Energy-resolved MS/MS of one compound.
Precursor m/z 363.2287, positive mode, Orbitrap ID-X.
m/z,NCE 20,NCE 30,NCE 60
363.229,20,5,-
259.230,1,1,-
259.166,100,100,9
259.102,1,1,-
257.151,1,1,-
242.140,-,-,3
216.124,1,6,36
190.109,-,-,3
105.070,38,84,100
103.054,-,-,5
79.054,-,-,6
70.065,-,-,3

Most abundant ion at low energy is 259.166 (C13H19N6+); at high energy it is 105.070 (C8H9+).
Adduct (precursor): [M+H]+. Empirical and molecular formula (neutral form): C21H26N6. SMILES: Cc1cc(C)n(-c2cc(N3CCN(C(C)c4ccccc4)CC3)ncn2)n1.
